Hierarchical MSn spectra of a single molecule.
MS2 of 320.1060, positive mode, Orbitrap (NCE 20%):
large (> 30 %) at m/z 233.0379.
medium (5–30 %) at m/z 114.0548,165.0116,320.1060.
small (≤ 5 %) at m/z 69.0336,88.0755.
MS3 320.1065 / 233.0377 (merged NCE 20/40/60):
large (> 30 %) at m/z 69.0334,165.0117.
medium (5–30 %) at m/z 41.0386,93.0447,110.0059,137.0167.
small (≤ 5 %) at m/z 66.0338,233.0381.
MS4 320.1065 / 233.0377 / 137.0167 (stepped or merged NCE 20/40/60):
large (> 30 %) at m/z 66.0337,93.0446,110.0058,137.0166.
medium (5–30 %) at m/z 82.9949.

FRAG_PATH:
C15H18N3O3S+, minus C4H9NO gives C11H9N2O2S+, minus C5H4O2 gives C6H5N2S+
Ion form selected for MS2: [M+H]+. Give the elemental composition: C15H17N3O3S. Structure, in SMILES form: Cc1c(C(=O)N2CCOCC2)sc(NC(=O)C2CC2)c1C#N.
